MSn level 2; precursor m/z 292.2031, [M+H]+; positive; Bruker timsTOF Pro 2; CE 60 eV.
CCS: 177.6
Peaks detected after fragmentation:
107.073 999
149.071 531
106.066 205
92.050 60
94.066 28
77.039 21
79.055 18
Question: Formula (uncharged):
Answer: C16H25N3O2
Question: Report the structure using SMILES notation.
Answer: Cc1ccc(CNC(=O)N2CCOCC2CC(C)C)cn1
